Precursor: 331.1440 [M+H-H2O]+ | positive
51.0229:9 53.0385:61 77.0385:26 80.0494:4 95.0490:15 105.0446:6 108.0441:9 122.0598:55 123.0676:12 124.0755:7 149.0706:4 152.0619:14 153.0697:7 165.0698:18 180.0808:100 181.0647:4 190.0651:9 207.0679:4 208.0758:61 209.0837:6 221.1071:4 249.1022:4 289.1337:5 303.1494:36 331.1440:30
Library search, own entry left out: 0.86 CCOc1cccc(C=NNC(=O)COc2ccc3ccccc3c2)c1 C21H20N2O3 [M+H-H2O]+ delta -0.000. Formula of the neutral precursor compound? C21H20N2O3. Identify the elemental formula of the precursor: C21H19N2O2+. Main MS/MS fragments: 303.1494 C20H19N2O+, 208.0758 C14H10NO+, 180.0808 C13H10N+, 122.0598 C7H8NO+, 53.0385 C4H5+. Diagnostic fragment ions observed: 77.0385 = phenyl. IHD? 13. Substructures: amide; alcohol; benzene ring; furan. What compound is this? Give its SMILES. CC(=NNC(=O)C(O)(c1ccccc1)c1ccccc1)c1ccc(C)o1. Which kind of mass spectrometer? Orbitrap ID-X, MSn scans merged into one pseudo-MS2. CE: merged NCE 20/30/40/60.
